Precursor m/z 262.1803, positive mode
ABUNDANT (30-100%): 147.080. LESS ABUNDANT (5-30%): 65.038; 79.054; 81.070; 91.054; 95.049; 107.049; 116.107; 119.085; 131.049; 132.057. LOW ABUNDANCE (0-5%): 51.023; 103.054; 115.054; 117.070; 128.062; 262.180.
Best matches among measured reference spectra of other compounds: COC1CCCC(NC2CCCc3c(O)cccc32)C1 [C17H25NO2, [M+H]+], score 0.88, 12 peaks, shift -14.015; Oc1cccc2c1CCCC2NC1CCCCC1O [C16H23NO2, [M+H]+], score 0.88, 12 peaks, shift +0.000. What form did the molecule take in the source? [M+H]+. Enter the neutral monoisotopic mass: 261.1729. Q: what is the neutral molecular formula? C16H23NO2. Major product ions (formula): 147.080 C10H11O+, 116.107 C6H14NO+, 107.049 C7H7O+. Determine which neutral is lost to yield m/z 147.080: C6H13NO. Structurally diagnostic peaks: 107.049 = hydroxybenzyl, 91.054 = benzyl/tropylium. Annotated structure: Oc1ccc2c(c1)C(NC1CCC(O)CC1)CCC2. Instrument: Orbitrap ID-X, MSn scans merged into one pseudo-MS2. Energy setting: stepped or merged NCE 15/20/40/60.
